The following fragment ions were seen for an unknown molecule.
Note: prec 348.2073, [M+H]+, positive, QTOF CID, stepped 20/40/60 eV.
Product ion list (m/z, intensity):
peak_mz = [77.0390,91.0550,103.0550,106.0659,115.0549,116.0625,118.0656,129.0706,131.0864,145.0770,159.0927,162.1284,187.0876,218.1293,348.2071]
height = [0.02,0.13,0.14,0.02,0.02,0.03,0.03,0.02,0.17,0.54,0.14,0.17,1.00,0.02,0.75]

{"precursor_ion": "C22H26N3O+", "fragments": "187.0876 C11H11N2O+; 162.1284 C11H16N+; 159.0927 C10H11N2+; 145.0770 C9H9N2+; 131.0864 C10H11+; 116.0625 C9H8+; 103.0550 C8H7+; 91.0550 C7H7+", "formula": "C22H25N3O", "groups": "amide; benzene ring; imidazole", "smiles": "Cc1cccc2[nH]c(CCC(=O)N(C)CC3(c4ccccc4)CC3)nc12"}
